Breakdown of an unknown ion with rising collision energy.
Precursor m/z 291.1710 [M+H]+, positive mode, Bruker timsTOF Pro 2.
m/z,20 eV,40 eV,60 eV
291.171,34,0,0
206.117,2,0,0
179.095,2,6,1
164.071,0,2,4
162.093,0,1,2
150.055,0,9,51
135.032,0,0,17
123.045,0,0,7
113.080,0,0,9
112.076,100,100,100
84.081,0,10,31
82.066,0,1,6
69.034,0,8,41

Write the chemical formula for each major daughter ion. 150.055 C8H8NO2+, 135.032 C7H5NO2+, 112.076 C6H10NO+, 84.081 C5H10N+, 69.034 C4H5O+. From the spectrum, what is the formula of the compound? C16H22N2O3. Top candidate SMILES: COc1ccc2c(c1)N(CCN1CCCC1=O)CC(C)O2. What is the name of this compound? 1-[2-(6-methoxy-2-methyl-3,4-dihydro-2H-1,4-benzoxazin-4-yl)ethyl]pyrrolidin-2-one.
